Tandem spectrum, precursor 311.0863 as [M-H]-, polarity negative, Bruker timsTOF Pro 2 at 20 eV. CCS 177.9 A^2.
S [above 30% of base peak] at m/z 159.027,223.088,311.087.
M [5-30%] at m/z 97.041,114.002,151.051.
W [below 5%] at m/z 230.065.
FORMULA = C17H16N2O2S
GROUPS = amide; thioether; benzene ring
SMILES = Cc1cc(NC(=O)C(C)Sc2ccc3ccccc3c2)on1
